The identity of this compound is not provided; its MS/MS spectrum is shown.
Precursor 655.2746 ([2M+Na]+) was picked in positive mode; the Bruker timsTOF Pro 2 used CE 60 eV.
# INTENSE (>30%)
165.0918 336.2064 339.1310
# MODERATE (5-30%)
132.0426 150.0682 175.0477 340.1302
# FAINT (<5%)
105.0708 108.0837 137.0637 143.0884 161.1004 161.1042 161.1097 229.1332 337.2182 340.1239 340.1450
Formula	C17H20N2O4
Smiles	COc1ccc(OC)c(C(C)NC(=O)c2cc(C3CC3)on2)c1
